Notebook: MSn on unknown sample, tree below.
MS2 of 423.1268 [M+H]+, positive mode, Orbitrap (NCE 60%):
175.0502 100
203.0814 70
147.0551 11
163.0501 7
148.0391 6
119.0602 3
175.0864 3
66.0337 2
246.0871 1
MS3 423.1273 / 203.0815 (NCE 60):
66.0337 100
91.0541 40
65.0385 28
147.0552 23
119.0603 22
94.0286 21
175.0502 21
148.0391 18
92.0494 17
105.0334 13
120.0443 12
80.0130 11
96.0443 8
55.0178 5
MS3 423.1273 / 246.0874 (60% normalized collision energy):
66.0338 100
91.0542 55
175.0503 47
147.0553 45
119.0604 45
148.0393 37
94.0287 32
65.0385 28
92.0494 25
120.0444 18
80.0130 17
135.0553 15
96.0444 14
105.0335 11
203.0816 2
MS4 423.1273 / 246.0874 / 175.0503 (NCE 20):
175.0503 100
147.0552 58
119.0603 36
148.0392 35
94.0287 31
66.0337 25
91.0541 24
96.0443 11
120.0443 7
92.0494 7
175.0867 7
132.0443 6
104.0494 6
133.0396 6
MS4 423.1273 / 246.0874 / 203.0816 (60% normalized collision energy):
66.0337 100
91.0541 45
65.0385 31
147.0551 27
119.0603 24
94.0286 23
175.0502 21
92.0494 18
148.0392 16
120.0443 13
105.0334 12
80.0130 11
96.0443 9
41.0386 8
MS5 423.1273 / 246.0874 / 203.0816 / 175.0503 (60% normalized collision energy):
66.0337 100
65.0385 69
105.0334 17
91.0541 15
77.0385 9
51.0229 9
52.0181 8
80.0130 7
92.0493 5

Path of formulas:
C19H18F3N4O4+, minus C8H7F3N2O2 gives C11H11N2O2+
C19H18F3N4O4+, minus C7H6F3NO gives C12H12N3O3+, minus C3H5NO gives C9H7N2O2+
C19H18F3N4O4+, minus C7H6F3NO gives C12H12N3O3+, minus CHNO gives C11H11N2O2+, minus C2H4 gives C9H7N2O2+
Question: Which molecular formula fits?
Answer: C19H17F3N4O4
Question: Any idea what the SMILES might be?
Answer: O=C(NCCCn1nc(-c2ccco2)ccc1=O)Nc1ccc(OC(F)(F)F)cc1
